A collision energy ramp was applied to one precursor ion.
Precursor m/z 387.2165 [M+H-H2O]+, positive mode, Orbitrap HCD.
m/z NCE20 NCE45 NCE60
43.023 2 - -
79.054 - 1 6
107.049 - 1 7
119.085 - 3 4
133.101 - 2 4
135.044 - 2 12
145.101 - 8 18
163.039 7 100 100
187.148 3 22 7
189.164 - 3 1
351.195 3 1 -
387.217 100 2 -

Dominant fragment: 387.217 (C23H31O5+) at low energy, 163.039 (C9H7O3+) at high energy.
Fragments: 187.148 C14H19+; 163.039 C9H7O3+; 145.101 C11H13+; 135.044 C8H7O2+
Formula: C23H32O6
Smiles: c1(C=O)c(CO)cc(O)c2c1OC1(C2)C(C)CCC2C(C)(C)C(O)C(O)CC21C
Reported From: Stachybotrys chartarum
